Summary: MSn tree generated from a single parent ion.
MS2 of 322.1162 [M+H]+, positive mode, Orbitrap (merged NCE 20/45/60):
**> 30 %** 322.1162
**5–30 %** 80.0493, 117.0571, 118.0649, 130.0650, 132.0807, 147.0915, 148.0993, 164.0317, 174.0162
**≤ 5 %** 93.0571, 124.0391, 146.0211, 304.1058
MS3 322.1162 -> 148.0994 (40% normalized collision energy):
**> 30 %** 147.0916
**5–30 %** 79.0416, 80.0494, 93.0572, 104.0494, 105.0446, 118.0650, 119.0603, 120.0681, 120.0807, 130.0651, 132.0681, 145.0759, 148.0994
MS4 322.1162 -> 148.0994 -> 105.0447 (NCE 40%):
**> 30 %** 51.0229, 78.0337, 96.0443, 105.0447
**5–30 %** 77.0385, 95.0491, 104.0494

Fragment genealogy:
C16H15F3N3O+ -(C7H3F3NO)-> C9H12N2+ -(C3H7)-> C6H5N2+
Best-fit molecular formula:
C16H14F3N3O
In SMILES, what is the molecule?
O=C(c1ccc(C(F)(F)F)nc1)N1CCCC1c1cccnc1
